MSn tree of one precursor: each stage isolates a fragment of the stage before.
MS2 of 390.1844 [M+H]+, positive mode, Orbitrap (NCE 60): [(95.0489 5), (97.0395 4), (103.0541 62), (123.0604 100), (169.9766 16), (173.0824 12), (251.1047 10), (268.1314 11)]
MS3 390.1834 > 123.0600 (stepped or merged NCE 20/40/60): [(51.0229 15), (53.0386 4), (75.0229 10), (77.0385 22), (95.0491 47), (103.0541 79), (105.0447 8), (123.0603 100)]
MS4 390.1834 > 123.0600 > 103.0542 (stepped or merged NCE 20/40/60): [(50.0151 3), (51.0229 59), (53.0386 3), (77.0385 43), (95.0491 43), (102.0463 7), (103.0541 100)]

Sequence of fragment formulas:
C21H21FN7+ -(C13H13N7)-> C8H8F+ -(FH)-> C8H7+
Q: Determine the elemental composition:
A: C21H20FN7
Q: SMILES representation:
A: CC(Nc1cc(-c2cnn(C)c2)cc(Nc2cnccn2)n1)c1ccc(F)cc1
Q: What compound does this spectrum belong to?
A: ilginatinib
